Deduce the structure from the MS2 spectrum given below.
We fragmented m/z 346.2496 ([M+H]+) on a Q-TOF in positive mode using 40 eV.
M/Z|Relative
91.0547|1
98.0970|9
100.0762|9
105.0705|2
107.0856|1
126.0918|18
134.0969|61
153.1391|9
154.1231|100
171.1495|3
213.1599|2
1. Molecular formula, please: C20H31N3O2
2. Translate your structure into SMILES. Cc1cc(C)cc(NCCC(=O)NCCCN2CCCCCC2=O)c1
